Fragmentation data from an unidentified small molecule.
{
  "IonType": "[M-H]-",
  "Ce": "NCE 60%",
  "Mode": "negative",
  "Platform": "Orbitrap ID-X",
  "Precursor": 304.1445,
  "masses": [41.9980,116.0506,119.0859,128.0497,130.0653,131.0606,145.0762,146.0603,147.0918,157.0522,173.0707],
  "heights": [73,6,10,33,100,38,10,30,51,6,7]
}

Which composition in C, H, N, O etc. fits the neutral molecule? C19H19N3O. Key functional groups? amide; benzene ring; indole. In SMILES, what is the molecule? Cc1ccc(C=NNC(=O)Cc2c[nH]c3ccccc23)c(C)c1.
